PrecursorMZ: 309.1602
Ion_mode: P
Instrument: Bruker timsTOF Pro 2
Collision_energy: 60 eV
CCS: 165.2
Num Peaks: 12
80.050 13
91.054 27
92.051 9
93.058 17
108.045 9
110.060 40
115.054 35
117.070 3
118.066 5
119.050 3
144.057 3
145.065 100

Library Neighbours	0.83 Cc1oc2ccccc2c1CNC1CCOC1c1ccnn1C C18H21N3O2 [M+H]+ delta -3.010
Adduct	[M+H]+
Formula	C19H20N2O2
Smiles	Cc1ccc2oc(CNC3CCOC3c3cccnc3)cc2c1
